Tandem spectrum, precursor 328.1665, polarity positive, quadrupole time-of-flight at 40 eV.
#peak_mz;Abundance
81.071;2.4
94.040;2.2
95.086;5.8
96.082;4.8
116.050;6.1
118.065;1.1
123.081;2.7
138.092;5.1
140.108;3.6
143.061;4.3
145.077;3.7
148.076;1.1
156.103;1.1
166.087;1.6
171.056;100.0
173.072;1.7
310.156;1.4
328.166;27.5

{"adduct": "[M+H]+", "neutral_mass": "327.1583", "precursor_ion": "C18H22N3O3+", "fragments": "171.056 C10H7N2O+; 145.077 C9H9N2+; 143.061 C9H7N2+; 140.108 C8H14NO+; 138.092 C8H12NO+; 96.082 C6H10N+; 95.086 C7H11+", "formula": "C18H21N3O3", "rdbe": "10", "groups": "carboxylic acid; amide; benzene ring; piperidine; imidazole", "name": "3-[1-(1-phenyl-1H-imidazole-5-carbonyl)piperidin-3-yl]propanoic acid", "smiles": "O=C(O)CCC1CCCN(C(=O)c2cncn2-c2ccccc2)C1"}
